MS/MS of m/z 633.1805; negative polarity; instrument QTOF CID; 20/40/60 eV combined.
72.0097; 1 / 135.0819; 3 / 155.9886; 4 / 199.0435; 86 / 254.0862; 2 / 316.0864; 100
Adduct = [2M-H]-
Formula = C13H19NO6S
Smiles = CC(C)Oc1ccc(S(=O)(=O)NC(C(=O)O)C(C)O)cc1
